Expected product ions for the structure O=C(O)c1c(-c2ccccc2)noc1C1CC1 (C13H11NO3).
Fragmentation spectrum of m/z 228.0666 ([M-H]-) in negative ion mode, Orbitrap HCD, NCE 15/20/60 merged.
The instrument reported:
Peak	mass/charge	Abundance	annotation
1	40.0188	2
2	41.0029	2
3	41.9981	3
4	65.9980	12	C3NO-
5	67.0184	3
6	81.0341	3
7	108.0449	47	C6H6NO-
8	115.0422	6	C8H5N-
9	116.0500	8	C8H6N-
10	142.0656	3	C10H8N-
11	156.0811	25	C11H10N-
12	183.0682	6	C12H9NO-
13	184.0759	100	C12H10NO-
14	228.0658	14	C13H10NO3-
